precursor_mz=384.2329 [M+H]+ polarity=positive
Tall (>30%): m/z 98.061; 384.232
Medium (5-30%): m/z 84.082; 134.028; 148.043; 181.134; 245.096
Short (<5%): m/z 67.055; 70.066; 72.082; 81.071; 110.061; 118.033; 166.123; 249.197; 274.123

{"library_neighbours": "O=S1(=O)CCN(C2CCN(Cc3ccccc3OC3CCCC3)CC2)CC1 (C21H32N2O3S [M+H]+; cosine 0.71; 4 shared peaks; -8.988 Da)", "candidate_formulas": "C19H33N3O3S (+3.6 ppm), C18H36Cl2FN3 (-3.7 ppm), C14H34ClN7OS (+5.8 ppm), C24H33NOS (-6.9 ppm), C21H34ClNO3 (+7.6 ppm); 43 CHNOPSFCl formulas within 10 ppm", "formula": "C19H33N3O3S", "precursor_ion": "C19H34N3O3S+", "diagnostic_ions": "84.082 = tetrahydropyridinium (piperidine type), 70.066 = pyrrolinium (proline/pyrrolidine immonium)", "rdbe": "5", "groups": "sulfonamide; urea; piperidine; pyrrolidine", "smiles": "O=C(NC1CC1C1CCCCC1)N1CCC(S(=O)(=O)N2CCCC2)CC1", "instrument": "Bruker timsTOF Pro 2", "collision_energy": "20/40/60 eV combined", "ccs": "195.7"}
